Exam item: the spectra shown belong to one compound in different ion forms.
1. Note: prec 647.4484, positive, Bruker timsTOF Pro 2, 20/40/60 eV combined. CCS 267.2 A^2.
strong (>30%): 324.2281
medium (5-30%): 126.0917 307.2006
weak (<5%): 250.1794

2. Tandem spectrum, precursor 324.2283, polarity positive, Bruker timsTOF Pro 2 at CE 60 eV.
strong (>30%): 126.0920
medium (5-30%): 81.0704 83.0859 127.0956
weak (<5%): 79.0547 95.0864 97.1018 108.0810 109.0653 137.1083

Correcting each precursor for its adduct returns 323.2206 from 647.4484 as [2M+H]+; 323.2210 from 324.2283 as [M+H]+.
- So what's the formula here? C17H29N3O3
- Exercise: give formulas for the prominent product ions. from the [2M+H]+ precursor, 324.2281 C17H30N3O3+; 307.2006 C17H27N2O3+; 126.0917 C7H12NO+
- 2D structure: NC(=O)CNC(=O)C1CCC(NC(=O)CC2CCCCC2)CC1
